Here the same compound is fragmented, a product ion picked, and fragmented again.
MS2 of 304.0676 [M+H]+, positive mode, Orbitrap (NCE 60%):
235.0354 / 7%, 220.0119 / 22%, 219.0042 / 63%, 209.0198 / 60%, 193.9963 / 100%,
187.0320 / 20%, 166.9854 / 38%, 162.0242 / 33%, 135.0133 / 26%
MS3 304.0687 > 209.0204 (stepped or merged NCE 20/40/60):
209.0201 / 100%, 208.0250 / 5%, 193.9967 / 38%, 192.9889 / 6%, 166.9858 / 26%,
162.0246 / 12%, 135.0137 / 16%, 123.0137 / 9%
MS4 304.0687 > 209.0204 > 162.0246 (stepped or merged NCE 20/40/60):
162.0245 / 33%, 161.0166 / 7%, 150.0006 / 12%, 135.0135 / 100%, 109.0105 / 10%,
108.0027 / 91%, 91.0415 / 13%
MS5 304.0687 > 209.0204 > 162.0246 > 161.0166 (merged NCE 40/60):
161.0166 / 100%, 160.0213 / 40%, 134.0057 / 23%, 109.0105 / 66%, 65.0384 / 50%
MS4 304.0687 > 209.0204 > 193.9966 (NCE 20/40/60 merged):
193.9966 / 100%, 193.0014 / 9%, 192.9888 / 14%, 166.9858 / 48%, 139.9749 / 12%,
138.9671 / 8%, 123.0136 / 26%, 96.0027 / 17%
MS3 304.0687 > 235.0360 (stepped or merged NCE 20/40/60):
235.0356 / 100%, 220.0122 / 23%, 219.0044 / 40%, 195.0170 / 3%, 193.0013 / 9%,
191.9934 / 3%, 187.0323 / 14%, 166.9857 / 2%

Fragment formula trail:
C13H14N5S2+ -(C4H5N3)-> C9H9N2S2+ -(CH3S)-> C8H6N2S+ -(H)-> C8H5N2S+
C13H14N5S2+ -(C4H5N3)-> C9H9N2S2+ -(CH3)-> C8H6N2S2+
C13H14N5S2+ -(C2H3N3)-> C11H11N2S2+
Assigned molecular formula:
C13H13N5S2
Suggested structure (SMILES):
n1c(N2CC(n3nccn3)C2)sc2cccc(SC)c12
